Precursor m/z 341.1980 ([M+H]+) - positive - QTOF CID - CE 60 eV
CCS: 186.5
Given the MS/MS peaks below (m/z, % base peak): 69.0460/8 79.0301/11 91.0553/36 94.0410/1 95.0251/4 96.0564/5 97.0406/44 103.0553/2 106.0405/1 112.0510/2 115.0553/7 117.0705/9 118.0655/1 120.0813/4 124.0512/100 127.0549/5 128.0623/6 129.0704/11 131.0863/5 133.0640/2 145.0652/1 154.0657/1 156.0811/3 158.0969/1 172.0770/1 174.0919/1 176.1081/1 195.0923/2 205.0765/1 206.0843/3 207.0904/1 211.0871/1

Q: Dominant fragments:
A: 129.0704 C10H9+, 124.0512 C5H6N3O+, 97.0406 C4H5N2O+, 91.0553 C7H7+, 79.0301 C4H3N2+
Q: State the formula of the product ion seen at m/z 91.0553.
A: C7H7+
Q: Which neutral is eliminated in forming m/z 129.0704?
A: C9H16N4O2
Q: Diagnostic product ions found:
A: 91.0553 = benzyl/tropylium
Q: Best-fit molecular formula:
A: C19H24N4O2
Q: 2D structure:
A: CC(C)Oc1nccnc1NCC1CC(=O)N(C)C1c1ccccc1
